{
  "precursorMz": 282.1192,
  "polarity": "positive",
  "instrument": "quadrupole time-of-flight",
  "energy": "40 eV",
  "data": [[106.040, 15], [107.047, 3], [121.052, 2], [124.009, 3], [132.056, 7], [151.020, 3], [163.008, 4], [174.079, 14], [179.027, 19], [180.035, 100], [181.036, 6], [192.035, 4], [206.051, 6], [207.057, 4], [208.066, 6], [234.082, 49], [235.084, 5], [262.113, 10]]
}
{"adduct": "[M+H]+", "formula": "C12H16FN5S", "smiles": "S(CC(C)(C)F)c1nnc(-c2cnccn2)n1CC"}
